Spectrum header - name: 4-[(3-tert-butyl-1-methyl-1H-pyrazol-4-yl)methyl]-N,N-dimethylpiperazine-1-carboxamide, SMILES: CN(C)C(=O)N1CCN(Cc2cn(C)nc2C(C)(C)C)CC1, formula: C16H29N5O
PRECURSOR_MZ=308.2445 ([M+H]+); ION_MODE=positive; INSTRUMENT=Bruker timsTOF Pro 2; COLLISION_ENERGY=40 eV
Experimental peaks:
97.0765:12%
109.0763:23%
123.0923:4%
151.1235:100%
Collision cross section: 178.0
